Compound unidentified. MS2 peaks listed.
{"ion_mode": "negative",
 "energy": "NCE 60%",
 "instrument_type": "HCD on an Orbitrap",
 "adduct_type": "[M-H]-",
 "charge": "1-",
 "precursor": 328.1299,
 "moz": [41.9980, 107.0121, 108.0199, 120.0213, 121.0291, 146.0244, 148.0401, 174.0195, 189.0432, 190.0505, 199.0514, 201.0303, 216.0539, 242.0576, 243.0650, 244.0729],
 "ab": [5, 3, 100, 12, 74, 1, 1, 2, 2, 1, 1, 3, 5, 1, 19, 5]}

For [M-H]- the neutral molecule weighs 328.1299 + 1.0073 = 329.1372.
Mass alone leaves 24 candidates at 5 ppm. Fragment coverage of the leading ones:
C17H19N3O4 -1.2 ppm, 100%
C12H20ClN7O2 +1.4 ppm, 99%
C11H20N7O3P +2.0 ppm, 98%
C10H19N9O2S -3.2 ppm, 100%
C10H16FN9O3 +3.5 ppm, 99%
Tie-break: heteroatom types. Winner C17H19N3O4 (-1.2 ppm, RDBE 10); runner-up C10H19N9O2S needs more element kinds.
What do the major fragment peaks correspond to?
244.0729 C12H10N3O3-, loss of C5H8O
121.0291 C7H5O2-, loss of C10H13N3O2
108.0199 C4H2N3O-, loss of C13H16O3
107.0121 C4HN3O-, loss of C13H17O3
41.9980 CNO-, loss of C16H18N2O3; cyanate
Confirmed: COC(=O)c1ccc(C(=O)Nc2cnn(C3CCOCC3)c2)cc1 (C17H19N3O4).
Isomeric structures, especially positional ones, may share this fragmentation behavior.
